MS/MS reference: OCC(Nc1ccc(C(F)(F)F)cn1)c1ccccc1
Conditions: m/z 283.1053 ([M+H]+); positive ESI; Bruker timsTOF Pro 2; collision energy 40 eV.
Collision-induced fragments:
High (over 30%): 103.0548; 163.0486 [C6H6F3N2+] | Mid (5 to 30%): 77.0392; 79.0549; 91.0547 [C7H7+]; 121.0655 [C8H9O+]; 146.0221 [C6H3F3N+] | Low (up to 5%): 93.0704 [C7H9+]; 143.0422
